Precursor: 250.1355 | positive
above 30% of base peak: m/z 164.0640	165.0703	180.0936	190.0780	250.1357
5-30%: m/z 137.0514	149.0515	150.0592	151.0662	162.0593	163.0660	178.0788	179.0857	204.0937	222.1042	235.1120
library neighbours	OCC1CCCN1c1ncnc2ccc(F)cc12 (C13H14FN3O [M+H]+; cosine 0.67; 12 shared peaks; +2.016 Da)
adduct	[M+H]+
neutral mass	249.1277
formula	C13H16FN3O
fragments	204.0937 C11H11FN3+, 190.0780 C10H9FN3+, 180.0936 C9H11FN3+, 178.0788 C9H9FN3+, 164.0640 C8H7FN3+, 151.0662 C8H8FN2+, 150.0592 C8H7FN2+, 137.0514 C7H6FN2+
smiles	CN(c1nc2ccc(F)cc2n1C)C1CCOC1
instrument	Bruker timsTOF Pro 2
collision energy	40 eV
ccs	153.3
